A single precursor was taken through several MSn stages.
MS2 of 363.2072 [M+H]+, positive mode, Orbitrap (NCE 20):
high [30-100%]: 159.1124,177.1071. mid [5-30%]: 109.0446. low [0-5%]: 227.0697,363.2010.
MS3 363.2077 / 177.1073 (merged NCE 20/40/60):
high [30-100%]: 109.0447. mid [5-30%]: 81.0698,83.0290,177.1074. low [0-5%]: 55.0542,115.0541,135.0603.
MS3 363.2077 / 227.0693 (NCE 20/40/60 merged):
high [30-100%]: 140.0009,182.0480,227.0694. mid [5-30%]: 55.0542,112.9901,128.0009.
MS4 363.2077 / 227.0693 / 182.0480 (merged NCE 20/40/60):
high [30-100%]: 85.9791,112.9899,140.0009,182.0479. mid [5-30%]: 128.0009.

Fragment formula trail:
C20H28FN2O3+, minus C8H14N2O3 gives C12H14F+
FORMULA	C20H27FN2O3
SMILES	CC(O)C(=O)N1CCN(C(=O)C2(c3ccc(F)cc3)CCCCC2)CC1
